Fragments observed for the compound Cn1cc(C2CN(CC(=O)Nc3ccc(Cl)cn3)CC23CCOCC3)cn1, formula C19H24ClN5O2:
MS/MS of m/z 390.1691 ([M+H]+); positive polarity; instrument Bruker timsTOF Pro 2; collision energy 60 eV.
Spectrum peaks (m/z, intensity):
dominant (above 30% of base peak)	95.0606 [C5H7N2+]
intermediate (5-30%)	141.0217 [C6H6ClN2+]; 169.0177 [C7H6ClN2O+]; 109.0762 [C6H9N2+]; 161.1071 [C10H13N2+]; 234.1613; 191.1188
